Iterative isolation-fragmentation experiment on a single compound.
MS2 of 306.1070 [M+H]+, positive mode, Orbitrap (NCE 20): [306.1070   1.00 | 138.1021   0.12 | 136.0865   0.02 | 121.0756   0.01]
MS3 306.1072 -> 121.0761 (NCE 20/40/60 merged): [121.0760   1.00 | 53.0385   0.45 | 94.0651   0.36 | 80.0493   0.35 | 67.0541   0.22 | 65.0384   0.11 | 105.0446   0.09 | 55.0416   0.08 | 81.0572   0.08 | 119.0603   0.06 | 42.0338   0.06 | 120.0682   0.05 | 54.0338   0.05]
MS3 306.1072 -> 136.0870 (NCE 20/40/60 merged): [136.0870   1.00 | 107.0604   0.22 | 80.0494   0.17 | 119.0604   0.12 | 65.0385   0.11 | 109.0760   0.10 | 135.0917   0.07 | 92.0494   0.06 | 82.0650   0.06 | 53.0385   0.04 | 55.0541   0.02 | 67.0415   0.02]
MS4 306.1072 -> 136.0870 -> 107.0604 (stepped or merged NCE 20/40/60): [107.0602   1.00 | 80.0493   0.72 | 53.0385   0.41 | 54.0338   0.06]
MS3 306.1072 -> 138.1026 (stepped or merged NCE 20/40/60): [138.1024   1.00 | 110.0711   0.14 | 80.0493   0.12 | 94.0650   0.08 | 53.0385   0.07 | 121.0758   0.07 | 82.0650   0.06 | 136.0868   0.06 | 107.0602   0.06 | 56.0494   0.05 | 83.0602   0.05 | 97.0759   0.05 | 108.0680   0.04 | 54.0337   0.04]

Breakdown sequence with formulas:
C15H17FN3OS+ -(C8H8FNOS)-> C7H9N2+
C15H17FN3OS+ -(C8H7FOS)-> C7H10N3+ -(CH3N)-> C6H7N2+
C15H17FN3OS+ -(C8H5FOS)-> C7H12N3+
Elemental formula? C15H16FN3OS. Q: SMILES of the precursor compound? O=C(CSc1ccc(F)cc1)Nc1c2c(nn1C)CCC2.
